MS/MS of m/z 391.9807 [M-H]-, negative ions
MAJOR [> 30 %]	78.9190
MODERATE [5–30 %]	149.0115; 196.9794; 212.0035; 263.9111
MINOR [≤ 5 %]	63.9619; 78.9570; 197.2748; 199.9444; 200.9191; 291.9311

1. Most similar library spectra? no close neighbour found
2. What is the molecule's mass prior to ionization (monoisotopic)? 392.9882
3. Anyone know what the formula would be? C13H16BrNO6S
4. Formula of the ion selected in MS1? C13H15BrNO6S-
5. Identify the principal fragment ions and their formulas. 291.9311 C8H7BrNO4S-, 212.0035 C8H6NO4S-, 78.9190 Br-, 63.9619 O2S-
6. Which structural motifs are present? carboxylic acid, methoxy, sulfonamide, benzene ring, pyrrolidine, aryl bromide
7. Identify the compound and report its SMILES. COc1cc(Br)c(S(=O)(=O)N2CCC(C(=O)O)C2)cc1OC
8. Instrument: Bruker timsTOF Pro 2
9. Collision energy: 60 eV
10. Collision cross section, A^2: 243.0
